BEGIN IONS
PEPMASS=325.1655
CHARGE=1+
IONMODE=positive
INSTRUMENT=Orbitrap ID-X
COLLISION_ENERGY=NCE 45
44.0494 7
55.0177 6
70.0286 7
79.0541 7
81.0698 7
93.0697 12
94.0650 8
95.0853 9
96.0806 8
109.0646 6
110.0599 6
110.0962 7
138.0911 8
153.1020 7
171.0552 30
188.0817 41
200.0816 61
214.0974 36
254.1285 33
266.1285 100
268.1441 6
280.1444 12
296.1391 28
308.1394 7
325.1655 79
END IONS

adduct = [M+H]+
neutral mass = 324.1586
candidate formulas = C18H20N4O2 (-1.2 ppm), C13H20F4N4O (+2.8 ppm), C15H26F2O3S (+3.6 ppm); 19 CHNOPSFCl formulas within 5 ppm
formula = C18H20N4O2
fragments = 296.1391 C17H18N3O2+, 280.1444 C17H18N3O+, 266.1285 C16H16N3O+, 254.1285 C15H16N3O+, 214.0974 C12H12N3O+, 200.0816 C11H10N3O+, 188.0817 C10H10N3O+, 171.0552 C10H7N2O+
neutral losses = CH3NO (formamide (or NH3 + CO)) to 280.1444
groups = lactam; benzene ring; piperidine; pyrimidine
smiles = O=C1CC2(CCCN(c3nccc(Oc4ccccc4)n3)C2)CN1
